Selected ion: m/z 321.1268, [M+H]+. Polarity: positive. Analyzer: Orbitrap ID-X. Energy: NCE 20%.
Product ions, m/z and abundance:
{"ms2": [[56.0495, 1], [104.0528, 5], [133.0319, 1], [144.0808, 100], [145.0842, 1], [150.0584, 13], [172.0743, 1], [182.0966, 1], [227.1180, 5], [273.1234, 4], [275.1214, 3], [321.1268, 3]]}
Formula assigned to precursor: C16H21N2O3S+
Note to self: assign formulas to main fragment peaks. 273.1234 C15H17N2O3+; 227.1180 C14H15N2O+; 150.0584 C5H12NO2S+; 144.0808 C10H10N+; 104.0528 C4H10NS+
What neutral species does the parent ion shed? CH4S (methanethiol) to 273.1234
Anyone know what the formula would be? C16H20N2O3S
How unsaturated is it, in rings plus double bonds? 8
Compound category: Organic acids and derivatives / Carboxylic acids and derivatives
Compound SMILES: CSCCC(NC(=O)Cc1c(C)[nH]c2ccccc12)C(=O)O
